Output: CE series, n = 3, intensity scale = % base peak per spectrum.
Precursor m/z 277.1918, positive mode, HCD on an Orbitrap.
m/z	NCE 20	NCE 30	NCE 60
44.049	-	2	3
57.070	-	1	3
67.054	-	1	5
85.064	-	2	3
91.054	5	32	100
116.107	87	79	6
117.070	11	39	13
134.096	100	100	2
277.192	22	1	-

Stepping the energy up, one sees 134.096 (C9H12N+) lose its lead to 91.054 (C7H7+).
Ion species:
[M+H]+
Candidate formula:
C16H24N2O2
What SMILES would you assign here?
C(N)(CCc1ccccc1)C(=O)N(C)C1CCOCC1
